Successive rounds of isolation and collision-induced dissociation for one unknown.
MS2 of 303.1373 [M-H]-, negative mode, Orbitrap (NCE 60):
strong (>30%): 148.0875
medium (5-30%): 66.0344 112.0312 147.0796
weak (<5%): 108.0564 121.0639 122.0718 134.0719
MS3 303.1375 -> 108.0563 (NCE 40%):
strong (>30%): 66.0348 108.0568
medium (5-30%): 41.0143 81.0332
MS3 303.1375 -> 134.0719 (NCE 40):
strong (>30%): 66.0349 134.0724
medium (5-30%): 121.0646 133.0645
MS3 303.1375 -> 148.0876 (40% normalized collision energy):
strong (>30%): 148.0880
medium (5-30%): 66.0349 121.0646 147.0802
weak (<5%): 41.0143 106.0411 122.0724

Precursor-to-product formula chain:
C14H16FN6O- -(C9H10FN3O)-> C5H6N3-
C14H16FN6O- -(C7H8FN3O)-> C7H8N3-
C14H16FN6O- -(C6H6FN3O)-> C8H10N3-
Question: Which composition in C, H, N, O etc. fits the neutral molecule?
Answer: C14H17FN6O
Question: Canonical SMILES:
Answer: C1(CNc2ncc(F)cn2)CCC(c2nc(C3CC3)n[nH]2)O1
Question: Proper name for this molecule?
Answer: N-{[(2R,5S)-5-(3-cyclopropyl-1H-1,2,4-triazol-5-yl)oxolan-2-yl]methyl}-5-fluoropyrimidin-2-amine
